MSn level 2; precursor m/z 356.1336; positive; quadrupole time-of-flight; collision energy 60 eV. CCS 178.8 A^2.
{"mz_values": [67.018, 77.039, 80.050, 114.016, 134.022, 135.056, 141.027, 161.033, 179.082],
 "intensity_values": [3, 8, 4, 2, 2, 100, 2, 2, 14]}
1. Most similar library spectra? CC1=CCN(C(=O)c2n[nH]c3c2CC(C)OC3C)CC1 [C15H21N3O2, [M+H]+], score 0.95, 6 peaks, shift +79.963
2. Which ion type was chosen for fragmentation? [M+H]+
3. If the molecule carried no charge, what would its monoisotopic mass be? 355.1256
4. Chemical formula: C15H16F3N5O2
5. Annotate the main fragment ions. 179.082 C9H11N2O2+
6. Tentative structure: CC1Cc2c(C(=O)NCc3nccc(C(F)(F)F)n3)n[nH]c2C(C)O1
